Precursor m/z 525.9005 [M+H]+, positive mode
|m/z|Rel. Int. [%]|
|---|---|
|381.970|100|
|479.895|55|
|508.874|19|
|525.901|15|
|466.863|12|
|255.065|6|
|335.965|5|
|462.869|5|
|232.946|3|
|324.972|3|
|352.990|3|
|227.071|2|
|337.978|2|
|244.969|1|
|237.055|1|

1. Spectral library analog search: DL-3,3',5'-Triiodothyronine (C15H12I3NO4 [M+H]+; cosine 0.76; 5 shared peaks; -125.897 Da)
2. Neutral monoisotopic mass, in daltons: 524.8934
3. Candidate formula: C15H13I2NO4
4. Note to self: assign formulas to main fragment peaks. 508.874 C15H11I2O4+, 479.895 C14H12I2NO2+, 462.869 C14H9I2O2+, 381.970 C15H11IO4+, 335.965 C14H9IO2+, 324.972 C13H10IO2+, 255.065 C15H11O4+, 232.946 C7H6IO+
5. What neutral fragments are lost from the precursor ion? H3N (ammonia) to 508.874; CH2O2 (formic acid (or H2O + CO)) to 479.895
6. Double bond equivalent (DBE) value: 9
7. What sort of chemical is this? Organic acids and derivatives > Carboxylic acids and derivatives > Amino acids, peptides, and analogues
8. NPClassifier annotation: Amino acids and Peptides / Small peptides / Aminoacids
9. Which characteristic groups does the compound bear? carboxylic acid; phenol; primary amine; benzene ring
10. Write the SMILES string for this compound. NC(Cc1ccc(Oc2ccc(O)c(I)c2)c(I)c1)C(=O)O
11. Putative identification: 3,3'-Diiodo-L-thyronine
12. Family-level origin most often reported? Hominidae
13. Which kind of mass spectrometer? Orbitrap ID-X
14. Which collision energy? NCE 20%
